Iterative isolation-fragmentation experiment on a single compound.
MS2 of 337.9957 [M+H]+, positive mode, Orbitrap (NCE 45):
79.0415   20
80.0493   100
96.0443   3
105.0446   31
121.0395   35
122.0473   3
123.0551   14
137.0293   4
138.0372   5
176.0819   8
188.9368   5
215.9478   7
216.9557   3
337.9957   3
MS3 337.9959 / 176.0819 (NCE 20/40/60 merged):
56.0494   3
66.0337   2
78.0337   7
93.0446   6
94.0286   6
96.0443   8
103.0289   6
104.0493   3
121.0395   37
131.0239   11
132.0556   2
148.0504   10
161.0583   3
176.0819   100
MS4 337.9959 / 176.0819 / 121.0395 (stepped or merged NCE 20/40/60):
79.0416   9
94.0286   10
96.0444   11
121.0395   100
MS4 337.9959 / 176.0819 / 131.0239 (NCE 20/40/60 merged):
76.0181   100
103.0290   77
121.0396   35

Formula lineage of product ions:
C13H13BrN3OS+, minus C4H3BrS gives C9H10N3O+, minus C3H5N gives C6H5N2O+
C13H13BrN3OS+, minus C4H3BrS gives C9H10N3O+, minus C2H7N gives C7H3N2O+
1. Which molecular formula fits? C13H12BrN3OS
2. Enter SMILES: c1(C(CC)=NNC(=O)c2cccnc2)ccc(Br)s1
